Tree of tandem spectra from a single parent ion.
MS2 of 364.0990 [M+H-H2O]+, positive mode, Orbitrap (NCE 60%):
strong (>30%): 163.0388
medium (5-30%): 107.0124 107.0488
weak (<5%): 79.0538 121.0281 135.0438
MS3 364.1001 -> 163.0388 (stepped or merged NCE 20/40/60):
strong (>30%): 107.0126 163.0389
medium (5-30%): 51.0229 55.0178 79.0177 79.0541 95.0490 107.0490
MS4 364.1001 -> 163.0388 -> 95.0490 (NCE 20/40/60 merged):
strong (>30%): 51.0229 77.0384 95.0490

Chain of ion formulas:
C21H18NO3S+ -(C12H11NS)-> C9H7O3+ -(C3O2)-> C6H7O+
1. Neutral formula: C21H19NO4S
2. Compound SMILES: O=C(NCC(O)c1ccc(-c2cccs2)cc1)c1cccc2c1OCCO2
